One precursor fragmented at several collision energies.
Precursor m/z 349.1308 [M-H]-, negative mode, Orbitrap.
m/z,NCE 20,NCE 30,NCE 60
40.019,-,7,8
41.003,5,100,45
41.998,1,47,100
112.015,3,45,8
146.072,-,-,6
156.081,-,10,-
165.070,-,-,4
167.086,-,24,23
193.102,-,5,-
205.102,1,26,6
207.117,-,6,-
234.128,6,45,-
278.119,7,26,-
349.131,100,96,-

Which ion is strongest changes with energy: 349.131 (C19H17N4O3-) at the low end, 41.998 (CNO-) at the high end.
Q: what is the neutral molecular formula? C19H18N4O3. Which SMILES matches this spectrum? O=C(NCCC(c1ccccc1)c1ccccc1)c1n[nH]c(=O)[nH]c1=O.
